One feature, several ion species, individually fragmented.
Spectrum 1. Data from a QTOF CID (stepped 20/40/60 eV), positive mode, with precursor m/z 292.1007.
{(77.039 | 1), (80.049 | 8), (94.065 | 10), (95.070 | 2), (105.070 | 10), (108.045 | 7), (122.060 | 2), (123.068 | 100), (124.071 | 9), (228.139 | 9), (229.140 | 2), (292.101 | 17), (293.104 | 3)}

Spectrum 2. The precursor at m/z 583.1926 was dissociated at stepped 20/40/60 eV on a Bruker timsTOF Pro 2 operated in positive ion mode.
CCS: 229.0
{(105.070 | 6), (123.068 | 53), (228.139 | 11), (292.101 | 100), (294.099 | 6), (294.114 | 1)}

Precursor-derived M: 291.0934 from 292.1007 as [M+H]+, 291.0927 from 583.1926 as [2M+H]+.
Q: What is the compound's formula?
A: C15H17NO3S
Q: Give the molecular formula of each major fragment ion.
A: from the [M+H]+ precursor, 123.068 C7H9NO+; 108.045 C6H6NO+; 105.070 C8H9+; 94.065 C6H8N+; 80.049 C5H6N+
Q: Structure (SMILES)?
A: Cc1cccc(CS(=O)(=O)Cc2ccn(C)c(=O)c2)c1
Q: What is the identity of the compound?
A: 1-methyl-4-{[(3-methylphenyl)methanesulfonyl]methyl}-1,2-dihydropyridin-2-one
